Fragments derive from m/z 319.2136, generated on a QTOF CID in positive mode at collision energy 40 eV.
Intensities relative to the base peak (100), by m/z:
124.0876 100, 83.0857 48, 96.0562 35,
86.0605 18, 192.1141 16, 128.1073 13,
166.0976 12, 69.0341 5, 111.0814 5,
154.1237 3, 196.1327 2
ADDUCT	[M+H]+
FORMULA	C17H26N4O2
GROUPS	amide, pyrazole
NAME	N-(4-oxo-4-{4H,5H,6H,7H-pyrazolo[1,5-a]pyrimidin-4-yl}butan-2-yl)cyclohexanecarboxamide
SMILES	CC(CC(=O)N1CCCn2nccc21)NC(=O)C1CCCCC1
